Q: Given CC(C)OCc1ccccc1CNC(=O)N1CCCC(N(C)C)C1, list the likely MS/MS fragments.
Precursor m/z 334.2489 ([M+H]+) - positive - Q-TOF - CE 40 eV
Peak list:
strong (above 30% of base peak): m/z 84.081	146.061
medium (5-30%): m/z 110.060	112.076	121.065	127.124	155.119	229.135
CCS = 178.9
